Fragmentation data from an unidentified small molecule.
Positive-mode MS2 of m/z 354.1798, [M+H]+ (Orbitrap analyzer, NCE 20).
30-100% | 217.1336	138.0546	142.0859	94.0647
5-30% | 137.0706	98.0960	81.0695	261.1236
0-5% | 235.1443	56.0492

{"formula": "C20H23N3O3", "smiles": "O=C(Nc1ccccc1)NC1CCCC(OC(=O)Nc2ccccc2)C1"}
